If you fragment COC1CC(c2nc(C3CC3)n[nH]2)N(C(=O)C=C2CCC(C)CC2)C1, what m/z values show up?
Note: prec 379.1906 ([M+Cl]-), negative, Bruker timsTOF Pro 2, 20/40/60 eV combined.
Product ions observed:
strong (>30%): 343.214 [C19H27N4O2-] 207.125 [C10H15N4O-]
medium (5-30%): 175.099 [C9H11N4-] 148.089 [C8H10N3-]
weak (<5%): 333.156 173.084 [C9H9N4-] 133.051 [C6H5N4-]
Ion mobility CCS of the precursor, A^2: 277.9
